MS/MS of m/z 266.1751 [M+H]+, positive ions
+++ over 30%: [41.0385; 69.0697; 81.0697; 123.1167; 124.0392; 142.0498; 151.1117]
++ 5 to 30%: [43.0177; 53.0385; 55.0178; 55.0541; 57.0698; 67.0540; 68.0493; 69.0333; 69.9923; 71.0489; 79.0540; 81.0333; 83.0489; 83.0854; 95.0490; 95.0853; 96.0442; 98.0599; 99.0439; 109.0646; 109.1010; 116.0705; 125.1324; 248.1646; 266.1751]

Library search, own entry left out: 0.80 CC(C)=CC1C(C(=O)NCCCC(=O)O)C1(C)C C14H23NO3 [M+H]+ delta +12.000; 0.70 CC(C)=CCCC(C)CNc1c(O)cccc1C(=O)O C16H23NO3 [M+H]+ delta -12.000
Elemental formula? C15H23NO3
What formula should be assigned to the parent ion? C15H24NO3+
What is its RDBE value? 5
Can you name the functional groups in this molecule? carboxylic acid; amide
Translate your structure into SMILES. N(C(=O)C1C(C=C(C)C)C1(C)C)C1CC(C(=O)O)C1
Instrument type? Orbitrap ID-X, MSn scans merged into one pseudo-MS2
Which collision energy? merged NCE 20/30/40/60
